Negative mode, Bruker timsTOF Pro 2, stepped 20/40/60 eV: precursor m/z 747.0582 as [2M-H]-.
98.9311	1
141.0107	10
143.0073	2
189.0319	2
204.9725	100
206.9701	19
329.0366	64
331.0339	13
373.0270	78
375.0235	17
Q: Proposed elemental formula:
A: C14H15ClN2O6S
Q: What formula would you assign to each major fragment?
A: 141.0107 C7H6ClO-
Q: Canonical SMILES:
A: COc1cc(S(=O)(=O)N(C)c2c(C)noc2C)c(Cl)cc1C(=O)O
Q: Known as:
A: 5-chloro-4-[(3,5-dimethyl-1,2-oxazol-4-yl)(methyl)sulfamoyl]-2-methoxybenzoic acid
